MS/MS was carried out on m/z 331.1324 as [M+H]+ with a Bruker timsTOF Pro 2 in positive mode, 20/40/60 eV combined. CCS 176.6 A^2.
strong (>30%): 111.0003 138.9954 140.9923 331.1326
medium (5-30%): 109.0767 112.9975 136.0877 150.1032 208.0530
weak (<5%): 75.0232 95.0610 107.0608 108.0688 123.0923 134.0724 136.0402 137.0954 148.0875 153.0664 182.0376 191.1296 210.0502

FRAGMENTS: 138.9954 C7H4ClO+, 111.0003 C6H4Cl+, 109.0767 C6H9N2+
FORMULA: C17H19ClN4O
GROUPS: amide; aniline nitrogen; benzene ring; piperazine; aryl chloride
SMILES: Cc1cnc(C)c(N2CCN(C(=O)c3ccc(Cl)cc3)CC2)n1
